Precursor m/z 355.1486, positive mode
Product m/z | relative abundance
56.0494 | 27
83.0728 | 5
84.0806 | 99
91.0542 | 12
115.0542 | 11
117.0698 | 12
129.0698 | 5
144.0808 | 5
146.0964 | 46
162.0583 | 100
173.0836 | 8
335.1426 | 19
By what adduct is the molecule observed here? [M+H]+. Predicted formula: C17H23FN2O3S. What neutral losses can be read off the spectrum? FH (hydrogen fluoride) to 335.1426. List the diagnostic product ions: 84.0806 = tetrahydropyridinium (piperidine type). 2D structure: c1(C2(F)CCN(C(=O)C3CCCCN3S(C)(=O)=O)C2)ccccc1. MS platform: Orbitrap ID-X, MSn scans merged into one pseudo-MS2. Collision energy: stepped or merged NCE 15/20/40/60.
